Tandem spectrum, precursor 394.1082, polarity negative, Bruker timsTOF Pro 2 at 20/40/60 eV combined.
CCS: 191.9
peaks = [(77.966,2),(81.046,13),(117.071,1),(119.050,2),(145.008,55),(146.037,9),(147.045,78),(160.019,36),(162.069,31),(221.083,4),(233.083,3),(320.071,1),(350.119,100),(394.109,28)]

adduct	[M-H]-
formula	C17H21N3O6S
groups	carboxylic acid, methoxy, sulfonamide, benzene ring, pyrazole
smiles	COc1cc2c(cc1OC)C(CC(=O)O)N(S(=O)(=O)c1ccnn1C)CC2
